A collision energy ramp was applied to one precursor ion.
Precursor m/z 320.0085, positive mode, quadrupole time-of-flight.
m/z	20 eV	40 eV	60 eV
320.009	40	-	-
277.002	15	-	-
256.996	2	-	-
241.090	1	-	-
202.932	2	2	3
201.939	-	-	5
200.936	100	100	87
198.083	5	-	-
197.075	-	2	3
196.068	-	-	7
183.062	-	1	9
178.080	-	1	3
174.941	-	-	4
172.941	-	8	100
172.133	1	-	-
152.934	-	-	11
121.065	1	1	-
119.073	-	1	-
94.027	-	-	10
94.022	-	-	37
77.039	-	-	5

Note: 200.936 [C7H3BrFO+] is the top peak at low CE, replaced by 172.941 [C6H3BrF+] once the energy is high.
Identify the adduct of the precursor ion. [M+H-H2O]+. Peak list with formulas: 200.936 C7H3BrFO+, 172.941 C6H3BrF+, 94.022 C6H3F+. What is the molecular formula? C15H13BrFNO2. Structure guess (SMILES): O=C(NCc1cccc(CO)c1)c1c(F)cccc1Br.
